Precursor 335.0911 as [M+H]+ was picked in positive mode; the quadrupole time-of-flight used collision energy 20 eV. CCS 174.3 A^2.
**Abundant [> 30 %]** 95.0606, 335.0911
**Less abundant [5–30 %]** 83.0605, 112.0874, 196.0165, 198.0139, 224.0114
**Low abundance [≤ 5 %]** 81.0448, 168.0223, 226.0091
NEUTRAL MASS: 334.0833
FORMULA: C15H15ClN4O3
FRAGMENTS: 224.0114 C10H7ClNO3+, 196.0165 C9H7ClNO2+, 95.0606 C5H7N2+
GROUPS: amide; lactam; benzene ring; pyrazole; aryl chloride
SMILES: Cn1nccc1CNC(=O)CN1C(=O)COc2ccc(Cl)cc21
